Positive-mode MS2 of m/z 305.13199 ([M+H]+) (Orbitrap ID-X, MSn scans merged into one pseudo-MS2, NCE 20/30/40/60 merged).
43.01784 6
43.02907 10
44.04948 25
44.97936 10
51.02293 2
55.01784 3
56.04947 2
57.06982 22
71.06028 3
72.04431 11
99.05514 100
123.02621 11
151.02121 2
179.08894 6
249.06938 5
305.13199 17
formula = C16H20N2O2S
smiles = Cc1cc(NC(=O)CSc2ccc(C(C)(C)C)cc2)no1
